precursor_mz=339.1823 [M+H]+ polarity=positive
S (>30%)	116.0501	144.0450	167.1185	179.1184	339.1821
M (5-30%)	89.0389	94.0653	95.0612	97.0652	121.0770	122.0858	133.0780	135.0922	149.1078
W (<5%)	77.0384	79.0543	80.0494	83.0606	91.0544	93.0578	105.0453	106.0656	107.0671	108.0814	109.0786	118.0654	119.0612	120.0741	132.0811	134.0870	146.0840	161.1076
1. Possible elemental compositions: C16H23FN4O3 (-1.2 ppm), C19H22N4O2 (+2.2 ppm), C9H23FN10OS (-3.2 ppm), C17H32Cl2O2 (-8.6 ppm); 38 CHNOPSFCl formulas within 10 ppm
2. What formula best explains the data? C19H22N4O2
3. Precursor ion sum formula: C19H23N4O2+
4. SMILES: C1COC(c2ccnn2C)C(CNC(=O)c2ccc(C#N)cc2C)C1
5. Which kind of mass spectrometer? Bruker timsTOF Pro 2
6. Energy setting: 20/40/60 eV combined
7. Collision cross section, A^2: 188.7
